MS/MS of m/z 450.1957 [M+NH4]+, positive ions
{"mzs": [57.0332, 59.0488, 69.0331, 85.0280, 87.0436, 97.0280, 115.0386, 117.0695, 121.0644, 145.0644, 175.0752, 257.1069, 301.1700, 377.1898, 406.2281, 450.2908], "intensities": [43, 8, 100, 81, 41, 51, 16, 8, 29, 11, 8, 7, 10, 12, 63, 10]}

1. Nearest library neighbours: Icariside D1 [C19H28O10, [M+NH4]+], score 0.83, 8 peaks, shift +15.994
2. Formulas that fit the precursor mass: C17H30F2O8S (-2.5 ppm), C19H28O11 (-3.0 ppm), C17H26F5N2O3P (+4.1 ppm), C12H28N6O9S (-4.6 ppm); 98 CHNOPSFCl formulas within 5 ppm
3. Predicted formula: C19H28O11
4. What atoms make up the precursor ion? C19H32NO11+
5. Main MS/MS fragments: 97.0280 C5H5O2+, 87.0436 C4H7O2+, 85.0280 C4H5O2+, 69.0331 C4H5O+, 57.0332 C3H5O+
6. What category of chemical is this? Carbohydrates and carbohydrate conjugates
7. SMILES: C1(COC2OCC(O)(CO)C2O)OC(OCCc2ccc(O)cc2)C(O)C(O)C1O
8. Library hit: Osmanthuside H
9. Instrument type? Orbitrap ID-X
10. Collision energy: NCE 60%
